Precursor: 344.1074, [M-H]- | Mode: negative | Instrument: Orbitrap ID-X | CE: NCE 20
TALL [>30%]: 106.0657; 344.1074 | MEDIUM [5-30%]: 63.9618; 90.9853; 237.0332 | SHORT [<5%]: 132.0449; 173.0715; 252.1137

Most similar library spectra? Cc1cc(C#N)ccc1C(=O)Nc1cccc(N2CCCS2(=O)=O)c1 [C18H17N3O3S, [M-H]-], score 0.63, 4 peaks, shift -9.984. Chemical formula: C17H19N3O3S. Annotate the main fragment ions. 252.1137 C15H14N3O-; 237.0332 C10H9N2O3S-; 106.0657 C7H8N-; 90.9853 C2H3O2S-; 63.9618 O2S-. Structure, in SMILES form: Cc1ccc(CC(=O)Nc2cccc(N3CCCS3(=O)=O)c2)cn1.
